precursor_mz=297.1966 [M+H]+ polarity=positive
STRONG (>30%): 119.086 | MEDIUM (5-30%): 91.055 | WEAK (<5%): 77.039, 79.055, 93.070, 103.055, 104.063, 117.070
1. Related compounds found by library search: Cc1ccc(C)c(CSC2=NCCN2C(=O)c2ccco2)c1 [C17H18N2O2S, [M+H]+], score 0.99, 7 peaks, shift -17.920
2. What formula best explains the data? C19H24N2O
3. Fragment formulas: 119.086 C9H11+, 117.070 C9H9+, 91.055 C7H7+
4. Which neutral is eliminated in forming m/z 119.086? C10H14N2O
5. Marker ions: 91.055 = benzyl/tropylium
6. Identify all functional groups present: amide; secondary amine; benzene ring
7. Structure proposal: c1cc(NC(C)=O)ccc1CCNCc1c(C)cccc1C
8. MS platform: Bruker timsTOF Pro 2
9. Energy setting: 40 eV
10. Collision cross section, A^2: 173.1
